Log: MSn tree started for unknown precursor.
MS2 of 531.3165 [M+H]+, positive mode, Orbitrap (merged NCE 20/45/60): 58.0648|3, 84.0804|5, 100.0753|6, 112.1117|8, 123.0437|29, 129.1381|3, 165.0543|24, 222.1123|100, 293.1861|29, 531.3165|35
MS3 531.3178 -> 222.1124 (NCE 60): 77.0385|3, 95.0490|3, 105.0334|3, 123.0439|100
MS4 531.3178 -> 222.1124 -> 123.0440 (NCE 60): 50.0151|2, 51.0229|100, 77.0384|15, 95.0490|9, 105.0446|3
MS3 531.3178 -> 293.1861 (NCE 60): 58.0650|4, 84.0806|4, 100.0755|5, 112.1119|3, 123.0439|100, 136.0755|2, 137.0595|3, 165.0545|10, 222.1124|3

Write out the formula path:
C28H43N4O6+ -(C16H27N3O3)-> C12H16NO3+ -(C5H9NO)-> C7H7O2+
C28H43N4O6+ -(C12H18N2O3)-> C16H25N2O3+
FORMULA: C28H42N4O6
NAME: Kukoamine B
SMILES: NCCCN(CCCCNCCCNC(=O)CCc1ccc(O)c(O)c1)C(=O)CCc1ccc(O)c(O)c1
